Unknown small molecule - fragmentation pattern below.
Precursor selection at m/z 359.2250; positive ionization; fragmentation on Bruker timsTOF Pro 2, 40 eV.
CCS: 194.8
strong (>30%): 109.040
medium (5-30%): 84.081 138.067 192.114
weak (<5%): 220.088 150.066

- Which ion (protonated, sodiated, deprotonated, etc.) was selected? [M+H]+
- Can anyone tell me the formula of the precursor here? C20H28FN4O+
- Assign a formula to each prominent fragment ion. 192.114 C10H14N3O+; 138.067 C6H8N3O+; 109.040 C5H5N2O+; 84.081 C5H10N+
- Loss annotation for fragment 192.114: C10H14FN
- Formula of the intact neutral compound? C20H27FN4O
- Translate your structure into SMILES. c1cccc(F)c1NC1CCN(C(=O)c2cc(C)n(C(C)(C)C)n2)CC1
